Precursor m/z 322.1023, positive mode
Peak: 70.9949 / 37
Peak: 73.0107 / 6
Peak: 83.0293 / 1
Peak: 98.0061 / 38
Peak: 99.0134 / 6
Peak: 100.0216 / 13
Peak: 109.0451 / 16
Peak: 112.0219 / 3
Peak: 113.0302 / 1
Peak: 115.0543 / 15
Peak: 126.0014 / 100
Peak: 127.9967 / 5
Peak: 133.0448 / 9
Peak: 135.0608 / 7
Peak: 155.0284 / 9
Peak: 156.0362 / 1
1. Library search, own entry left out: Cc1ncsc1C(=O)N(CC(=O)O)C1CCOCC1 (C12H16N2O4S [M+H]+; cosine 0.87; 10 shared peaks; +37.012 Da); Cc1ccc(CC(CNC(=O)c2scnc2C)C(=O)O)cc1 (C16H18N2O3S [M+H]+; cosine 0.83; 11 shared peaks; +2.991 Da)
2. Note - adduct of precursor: [M+H]+
3. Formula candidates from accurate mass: C15H16FN3O2S (+0.9 ppm), C13H18F2NO4P (+2.7 ppm), C18H15N3OS (+4.5 ppm), C10H22F2NO4PS (-7.8 ppm), C19H16NO2P (+9.8 ppm); 61 CHNOPSFCl formulas within 10 ppm
4. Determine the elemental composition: C15H16FN3O2S
5. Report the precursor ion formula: C15H17FN3O2S+
6. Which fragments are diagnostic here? 109.0451 = fluorobenzyl
7. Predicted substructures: amide, benzene ring, thiazole, aryl fluoride
8. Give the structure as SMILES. N(CC(Cc1ccc(F)cc1)C(N)=O)C(=O)c1scnc1C
9. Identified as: 2-[(4-fluorophenyl)methyl]-3-[(4-methyl-1,3-thiazol-5-yl)formamido]propanamide
10. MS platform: Bruker timsTOF Pro 2
11. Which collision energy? 60 eV
12. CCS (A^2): 168.5
